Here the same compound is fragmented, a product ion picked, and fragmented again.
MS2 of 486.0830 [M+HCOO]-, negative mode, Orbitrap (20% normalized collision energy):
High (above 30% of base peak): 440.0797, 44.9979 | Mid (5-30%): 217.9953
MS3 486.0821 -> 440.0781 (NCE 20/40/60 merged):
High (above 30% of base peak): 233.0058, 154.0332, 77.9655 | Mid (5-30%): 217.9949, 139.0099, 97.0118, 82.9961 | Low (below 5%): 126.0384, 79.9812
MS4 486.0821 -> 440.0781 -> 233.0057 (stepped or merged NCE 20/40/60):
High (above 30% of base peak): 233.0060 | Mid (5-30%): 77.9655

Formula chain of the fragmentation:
C19H24N3O6S3- -(CH2O2)-> C18H22N3O4S3- -(C11H13NOS)-> C7H9N2O3S2-
Formula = C18H23N3O4S3
Smiles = O=C(NCc1cccs1)C1CCN(S(=O)(=O)c2cc(C(=O)N(C)C)cs2)CC1
Name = 1-{[4-(DIMETHYLCARBAMOYL)THIOPHEN-2-YL]SULFONYL}-N-[(THIOPHEN-2-YL)METHYL]PIPERIDINE-4-CARBOXAMIDE
